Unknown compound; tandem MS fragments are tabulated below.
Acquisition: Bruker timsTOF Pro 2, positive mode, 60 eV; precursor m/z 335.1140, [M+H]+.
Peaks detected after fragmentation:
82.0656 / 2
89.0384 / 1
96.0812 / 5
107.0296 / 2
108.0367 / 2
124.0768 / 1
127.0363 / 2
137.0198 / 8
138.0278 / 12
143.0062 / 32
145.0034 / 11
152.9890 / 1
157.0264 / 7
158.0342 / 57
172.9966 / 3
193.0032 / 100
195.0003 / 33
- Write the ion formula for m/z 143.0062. C7H5ClF+
- Loss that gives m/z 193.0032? C7H14N2O
- Deduce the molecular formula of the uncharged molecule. C15H18ClF3N2O
- What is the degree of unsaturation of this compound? 6
- What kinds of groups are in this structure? amide, tertiary amine, benzene ring, piperidine, trifluoromethyl, aryl chloride
- Canonical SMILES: NC(=O)CC1CCCN(Cc2ccc(Cl)c(C(F)(F)F)c2)C1
